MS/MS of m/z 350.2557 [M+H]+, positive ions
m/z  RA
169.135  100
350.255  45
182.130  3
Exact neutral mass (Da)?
349.2478
Suggest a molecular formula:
C18H31N5O2
Major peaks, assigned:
182.130 C9H16N3O+; 169.135 C9H17N2O+
Assigned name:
4-[(3-methyl-1,2-oxazol-5-yl)methyl]-N-[(1-propylpyrrolidin-3-yl)methyl]piperazine-1-carboxamide
Give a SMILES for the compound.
CCCN1CCC(CNC(=O)N2CCN(Cc3cc(C)no3)CC2)C1
MS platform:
Bruker timsTOF Pro 2
Which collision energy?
20 eV
CCS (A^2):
178.6
